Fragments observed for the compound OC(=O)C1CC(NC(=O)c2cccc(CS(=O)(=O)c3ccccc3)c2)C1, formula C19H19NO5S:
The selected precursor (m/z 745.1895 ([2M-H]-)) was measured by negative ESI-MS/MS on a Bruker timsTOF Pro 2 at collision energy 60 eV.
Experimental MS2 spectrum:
Tall (>30%) | 372.091 [C19H18NO5S-]
Medium (5-30%) | 141.001 [C6H5O2S-]	328.101 [C18H18NO3S-]
Short (<5%) | 274.054 [C14H12NO3S-]	300.069 [C16H14NO3S-]
Collision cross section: 258.2
